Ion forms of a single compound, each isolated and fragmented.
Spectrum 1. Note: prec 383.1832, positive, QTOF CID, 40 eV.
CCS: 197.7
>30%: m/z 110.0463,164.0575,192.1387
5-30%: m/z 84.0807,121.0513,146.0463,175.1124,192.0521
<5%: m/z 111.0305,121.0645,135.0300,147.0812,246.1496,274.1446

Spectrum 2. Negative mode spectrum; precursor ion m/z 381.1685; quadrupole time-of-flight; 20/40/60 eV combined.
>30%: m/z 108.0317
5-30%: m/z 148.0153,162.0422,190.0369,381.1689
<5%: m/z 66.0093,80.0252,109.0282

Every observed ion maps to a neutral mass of 382.1759 from 383.1832 as [M+H]+; 382.1758 from 381.1685 as [M-H]-.
Q: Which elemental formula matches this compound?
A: C19H22N6O3
Q: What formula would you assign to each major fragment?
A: from the [M+H]+ precursor, 192.1387 C12H18NO+; 192.0521 C7H6N5O2+; 164.0575 C6H6N5O+; 110.0463 C3H4N5+; 84.0807 C5H10N+
Q: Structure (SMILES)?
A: COc1cccc(C2CCN(C(=O)CCc3nc(-c4nnc[nH]4)no3)CC2)c1
